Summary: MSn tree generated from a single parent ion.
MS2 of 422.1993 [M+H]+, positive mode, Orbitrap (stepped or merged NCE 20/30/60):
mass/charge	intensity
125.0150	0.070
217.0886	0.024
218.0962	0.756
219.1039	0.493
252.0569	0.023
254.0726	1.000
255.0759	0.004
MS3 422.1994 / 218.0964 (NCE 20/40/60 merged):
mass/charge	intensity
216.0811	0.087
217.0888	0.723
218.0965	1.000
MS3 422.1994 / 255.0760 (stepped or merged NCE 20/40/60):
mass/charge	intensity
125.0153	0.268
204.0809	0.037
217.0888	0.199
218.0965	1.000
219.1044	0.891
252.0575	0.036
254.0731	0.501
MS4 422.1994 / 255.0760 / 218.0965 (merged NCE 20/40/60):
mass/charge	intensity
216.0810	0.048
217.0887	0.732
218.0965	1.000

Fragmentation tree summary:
C25H29ClN3O+, minus C9H17ClN2O gives C16H12N+
Neutral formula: C25H28ClN3O
What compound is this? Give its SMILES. c1(CN2CCC(C(=O)NC3CC3)CC2)cc2ccccc2n1Cc1cccc(Cl)c1
Can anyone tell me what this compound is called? 1-({1-[(3-CHLOROPHENYL)METHYL]-1H-INDOL-2-YL}METHYL)-N-CYCLOPROPYLPIPERIDINE-4-CARBOXAMIDE
